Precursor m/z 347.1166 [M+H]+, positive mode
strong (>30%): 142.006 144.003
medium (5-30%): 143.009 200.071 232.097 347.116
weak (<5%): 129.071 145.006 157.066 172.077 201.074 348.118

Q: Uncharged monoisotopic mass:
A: 346.1084
Q: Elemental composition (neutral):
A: C18H19ClN2O3
Q: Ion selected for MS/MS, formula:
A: C18H20ClN2O3+
Q: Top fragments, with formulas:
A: 232.097 C13H14NO3+, 200.071 C12H10NO2+, 142.006 C6H5ClNO+
Q: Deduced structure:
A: COC(=O)C1CN(C(=O)c2cc(Cl)cn2C)CC1c1ccccc1
Q: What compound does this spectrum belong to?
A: methyl 1-(4-chloro-1-methyl-1H-pyrrole-2-carbonyl)-4-phenylpyrrolidine-3-carboxylate
Q: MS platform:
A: Bruker timsTOF Pro 2
Q: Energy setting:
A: 20 eV
Q: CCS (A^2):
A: 181.2
